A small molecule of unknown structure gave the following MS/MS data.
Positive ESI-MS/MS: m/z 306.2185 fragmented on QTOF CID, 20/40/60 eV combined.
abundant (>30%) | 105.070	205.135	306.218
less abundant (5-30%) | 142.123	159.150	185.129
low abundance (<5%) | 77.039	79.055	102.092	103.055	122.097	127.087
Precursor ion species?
[M+H]+
Which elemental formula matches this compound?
C17H27N3O2
Can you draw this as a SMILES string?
C(Cc1ccccc1)NC(=O)NCC(C)N1CCOCC1C
